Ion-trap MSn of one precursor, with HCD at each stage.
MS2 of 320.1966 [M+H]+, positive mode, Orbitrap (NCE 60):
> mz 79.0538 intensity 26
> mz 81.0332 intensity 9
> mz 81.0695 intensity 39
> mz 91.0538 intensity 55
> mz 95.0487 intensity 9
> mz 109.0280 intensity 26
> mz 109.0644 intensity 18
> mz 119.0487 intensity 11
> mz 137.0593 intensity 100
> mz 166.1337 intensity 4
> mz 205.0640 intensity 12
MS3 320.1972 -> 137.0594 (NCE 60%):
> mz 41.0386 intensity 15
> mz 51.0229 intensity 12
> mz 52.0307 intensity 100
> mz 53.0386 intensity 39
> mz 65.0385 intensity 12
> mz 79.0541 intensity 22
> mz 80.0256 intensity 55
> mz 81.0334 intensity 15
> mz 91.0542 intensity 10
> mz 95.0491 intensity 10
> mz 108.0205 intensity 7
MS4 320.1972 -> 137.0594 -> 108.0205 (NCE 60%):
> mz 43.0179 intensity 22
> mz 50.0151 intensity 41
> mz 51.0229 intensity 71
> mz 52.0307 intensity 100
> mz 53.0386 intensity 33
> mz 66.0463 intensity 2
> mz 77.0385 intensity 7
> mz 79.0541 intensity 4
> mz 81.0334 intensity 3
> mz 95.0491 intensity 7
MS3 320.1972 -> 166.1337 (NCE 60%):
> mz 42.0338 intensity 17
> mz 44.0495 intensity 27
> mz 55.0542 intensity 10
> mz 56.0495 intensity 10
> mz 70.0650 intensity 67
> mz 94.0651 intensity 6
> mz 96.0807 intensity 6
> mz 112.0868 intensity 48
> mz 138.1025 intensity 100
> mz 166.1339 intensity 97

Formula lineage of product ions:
C17H26N3O3+ -(C9H17N3O)-> C8H9O2+ -(C2H5)-> C6H4O2+
C17H26N3O3+ -(C8H10O3)-> C9H16N3+
1. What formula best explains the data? C17H25N3O3
2. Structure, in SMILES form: CCCc1occc1C(=O)N1CCC(N2CCCNC2=O)CC1
